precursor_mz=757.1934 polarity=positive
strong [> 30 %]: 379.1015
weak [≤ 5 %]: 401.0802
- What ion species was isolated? [2M+H]+
- What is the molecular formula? C17H13F3N4O3
- Which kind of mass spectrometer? Bruker timsTOF Pro 2
- CE: 20 eV
- CCS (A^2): 239.6
